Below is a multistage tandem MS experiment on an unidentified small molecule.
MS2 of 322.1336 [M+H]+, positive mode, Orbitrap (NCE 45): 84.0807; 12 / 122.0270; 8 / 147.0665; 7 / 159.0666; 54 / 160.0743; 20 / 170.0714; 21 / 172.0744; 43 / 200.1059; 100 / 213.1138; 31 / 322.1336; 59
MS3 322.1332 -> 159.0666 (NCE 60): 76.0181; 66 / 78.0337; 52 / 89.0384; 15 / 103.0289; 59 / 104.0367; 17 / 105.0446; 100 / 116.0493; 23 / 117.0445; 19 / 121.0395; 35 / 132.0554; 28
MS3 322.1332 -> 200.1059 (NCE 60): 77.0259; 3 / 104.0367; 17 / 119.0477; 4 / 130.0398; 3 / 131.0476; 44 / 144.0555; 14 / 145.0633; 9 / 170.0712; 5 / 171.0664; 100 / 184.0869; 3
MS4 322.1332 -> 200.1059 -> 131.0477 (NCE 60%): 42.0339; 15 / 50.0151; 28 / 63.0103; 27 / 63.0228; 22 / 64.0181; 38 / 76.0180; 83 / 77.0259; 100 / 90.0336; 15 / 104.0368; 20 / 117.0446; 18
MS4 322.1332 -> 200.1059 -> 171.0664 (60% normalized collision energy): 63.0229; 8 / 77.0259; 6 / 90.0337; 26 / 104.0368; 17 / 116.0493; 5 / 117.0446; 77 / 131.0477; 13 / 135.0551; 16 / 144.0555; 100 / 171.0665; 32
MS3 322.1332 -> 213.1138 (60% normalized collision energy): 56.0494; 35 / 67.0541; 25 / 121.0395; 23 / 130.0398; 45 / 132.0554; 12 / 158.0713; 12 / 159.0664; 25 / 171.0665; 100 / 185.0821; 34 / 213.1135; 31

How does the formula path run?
C14H20N5O2S+ -(C6H13NO2S)-> C8H7N4+
C14H20N5O2S+ -(C2H7NO2S)-> C12H13N4+
Formula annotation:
C14H19N5O2S
Deduced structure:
CN(C1CCCN(c2ncnc3cnccc23)C1)S(C)(=O)=O
